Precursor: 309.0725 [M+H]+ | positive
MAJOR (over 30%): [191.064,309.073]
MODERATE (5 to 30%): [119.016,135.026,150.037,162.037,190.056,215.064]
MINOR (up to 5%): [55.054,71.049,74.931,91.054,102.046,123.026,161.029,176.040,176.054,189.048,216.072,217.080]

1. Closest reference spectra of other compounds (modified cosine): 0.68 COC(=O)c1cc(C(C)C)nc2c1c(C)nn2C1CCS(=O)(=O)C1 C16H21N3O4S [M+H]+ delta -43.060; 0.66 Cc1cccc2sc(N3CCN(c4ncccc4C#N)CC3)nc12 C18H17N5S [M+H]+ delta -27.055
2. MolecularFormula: C14H16N2O2S2
3. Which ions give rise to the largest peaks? 191.064 C10H11N2S+; 162.037 C9H8NS+; 119.016 C4H7O2S+
4. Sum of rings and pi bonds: 8
5. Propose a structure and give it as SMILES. c1(N(C)C2CCS(=O)(=O)C2)nc(-c2ccccc2)cs1
6. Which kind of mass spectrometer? Orbitrap ID-X
7. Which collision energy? stepped or merged NCE 20/45/60
